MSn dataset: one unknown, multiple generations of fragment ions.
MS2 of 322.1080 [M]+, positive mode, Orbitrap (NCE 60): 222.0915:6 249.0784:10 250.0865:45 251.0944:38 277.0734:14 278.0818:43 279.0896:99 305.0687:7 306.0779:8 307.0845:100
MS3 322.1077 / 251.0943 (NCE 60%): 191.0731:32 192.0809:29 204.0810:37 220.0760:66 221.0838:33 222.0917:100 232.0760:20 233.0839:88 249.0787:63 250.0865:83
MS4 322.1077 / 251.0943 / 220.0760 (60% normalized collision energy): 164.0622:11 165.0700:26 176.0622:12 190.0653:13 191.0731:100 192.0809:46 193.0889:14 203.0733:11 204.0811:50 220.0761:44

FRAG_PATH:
C19H16NO4+, minus C3H3O2 gives C16H13NO2+, minus CH3O gives C15H10NO+
Formula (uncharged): C19H16NO4+. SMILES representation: COc1cc2c(cc1O)CC[n+]1cc3c4c(ccc3cc1-2)OCO4. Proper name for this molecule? Groenlandicine.
